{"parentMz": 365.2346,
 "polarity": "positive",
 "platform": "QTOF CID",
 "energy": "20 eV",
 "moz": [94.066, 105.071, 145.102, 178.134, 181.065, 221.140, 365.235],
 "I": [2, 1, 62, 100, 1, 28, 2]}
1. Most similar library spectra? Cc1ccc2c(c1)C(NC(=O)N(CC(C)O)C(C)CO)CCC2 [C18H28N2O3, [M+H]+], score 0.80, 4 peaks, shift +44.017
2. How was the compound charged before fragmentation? [M+H]+
3. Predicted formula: C22H28N4O
4. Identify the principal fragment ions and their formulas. 221.140 C11H17N4O+; 178.134 C10H16N3+; 145.102 C11H13+
5. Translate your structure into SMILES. Cc1ccc2c(c1)C(NC(=O)N1CCN(Cc3cccnc3)CC1)CCC2
